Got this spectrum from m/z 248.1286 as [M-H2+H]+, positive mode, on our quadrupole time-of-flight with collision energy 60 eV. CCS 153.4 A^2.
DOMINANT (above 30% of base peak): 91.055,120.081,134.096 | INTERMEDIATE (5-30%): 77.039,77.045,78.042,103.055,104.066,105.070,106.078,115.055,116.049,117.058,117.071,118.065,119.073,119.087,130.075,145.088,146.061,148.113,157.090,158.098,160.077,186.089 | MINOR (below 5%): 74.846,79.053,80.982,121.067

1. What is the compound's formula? C14H19NO3
2. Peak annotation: 134.096 C9H12N+, 120.081 C8H10N+, 91.055 C7H7+
3. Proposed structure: COc1ccc2c(c1)CCCC2CNC(=O)CO
